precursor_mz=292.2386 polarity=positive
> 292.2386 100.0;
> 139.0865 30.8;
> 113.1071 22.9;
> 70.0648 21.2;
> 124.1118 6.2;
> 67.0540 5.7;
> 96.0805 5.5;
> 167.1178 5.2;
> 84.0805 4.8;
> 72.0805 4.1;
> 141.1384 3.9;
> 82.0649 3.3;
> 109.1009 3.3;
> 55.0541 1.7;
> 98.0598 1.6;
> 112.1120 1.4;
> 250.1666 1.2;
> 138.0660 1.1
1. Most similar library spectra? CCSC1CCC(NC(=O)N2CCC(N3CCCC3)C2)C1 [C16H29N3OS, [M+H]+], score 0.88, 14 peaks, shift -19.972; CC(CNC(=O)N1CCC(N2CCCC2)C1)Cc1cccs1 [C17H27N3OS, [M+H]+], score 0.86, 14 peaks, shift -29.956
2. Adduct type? [M+H]+
3. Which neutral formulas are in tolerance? C17H29N3O (+0.9 ppm), C14H30FN3O2 (-3.0 ppm), C15H34NO2P (-4.8 ppm)
4. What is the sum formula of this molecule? C17H29N3O
5. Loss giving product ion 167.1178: C8H15N
6. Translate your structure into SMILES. O=C(NCC12CCC(CC1)C2)N1CCC(N2CCCC2)C1
7. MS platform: Orbitrap ID-X
8. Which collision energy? stepped or merged NCE 15/20/45/60
